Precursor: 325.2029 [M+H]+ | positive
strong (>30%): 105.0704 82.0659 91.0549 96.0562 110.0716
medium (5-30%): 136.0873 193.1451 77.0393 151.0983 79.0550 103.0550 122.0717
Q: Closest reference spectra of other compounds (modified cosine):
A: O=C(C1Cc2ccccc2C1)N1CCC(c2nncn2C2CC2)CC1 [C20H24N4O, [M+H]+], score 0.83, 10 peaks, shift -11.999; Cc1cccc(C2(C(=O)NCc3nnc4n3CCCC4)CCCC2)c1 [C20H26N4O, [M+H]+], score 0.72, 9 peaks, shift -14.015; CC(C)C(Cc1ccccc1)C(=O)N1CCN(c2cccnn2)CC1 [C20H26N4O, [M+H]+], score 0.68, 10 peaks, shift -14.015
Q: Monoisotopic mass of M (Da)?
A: 324.1950
Q: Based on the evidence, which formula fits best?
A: C19H24N4O
Q: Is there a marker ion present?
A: 91.0549 = benzyl/tropylium, 77.0393 = phenyl
Q: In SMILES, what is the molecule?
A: O=C(CCc1ccccc1)N1CCC(c2nncn2C2CC2)CC1
Q: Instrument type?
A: Bruker timsTOF Pro 2
Q: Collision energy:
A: 60 eV
Q: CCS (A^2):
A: 173.1
